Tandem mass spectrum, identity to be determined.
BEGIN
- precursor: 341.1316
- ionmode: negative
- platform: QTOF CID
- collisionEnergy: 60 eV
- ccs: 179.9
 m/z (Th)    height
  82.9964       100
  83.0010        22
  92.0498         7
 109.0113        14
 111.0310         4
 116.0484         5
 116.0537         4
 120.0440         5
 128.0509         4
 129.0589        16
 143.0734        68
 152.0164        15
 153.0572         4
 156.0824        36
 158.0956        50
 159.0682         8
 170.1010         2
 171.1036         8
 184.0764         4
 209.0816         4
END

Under [M-H]-, neutral M equals 341.1316 + 1.0073 = 342.1389 Da.
Tolerance 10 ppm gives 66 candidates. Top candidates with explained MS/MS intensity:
C9H20F2N8O2S -2.7 ppm, 99%
C19H22N2O2S -3.9 ppm, 100%
C15H18N8S +4.0 ppm, 93%
C10H24FN6O2PS -4.2 ppm, 99%
Equal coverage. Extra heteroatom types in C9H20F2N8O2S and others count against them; C19H22N2O2S stands (-3.9 ppm, RDBE 10).
Assigned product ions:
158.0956 C11H12N-, loss of C8H9NO2S
156.0824 C11H10N-, loss of C8H11NO2S
143.0734 C10H9N-, loss of C9H12NO2S
129.0589 C9H7N-, loss of C10H14NO2S
82.9964 C4H3S-, loss of C15H18N2O2
Substructure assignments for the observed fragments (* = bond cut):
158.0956 *Cc1c[nH]c2c(CC)cccc12
156.0824 *Cc1c[nH]c2c(CC)cccc12
143.0734 *c1c[nH]c2c(CC)cccc12
82.9964 *c1cccs1
Conclusion: 2-(7-ethyl-1H-indol-3-yl)-N-[3-hydroxy-1-(thiophen-2-yl)propyl]acetamide, C19H22N2O2S, CCc1cccc2c(CC(=O)NC(CCO)c3cccs3)c[nH]c12.
Other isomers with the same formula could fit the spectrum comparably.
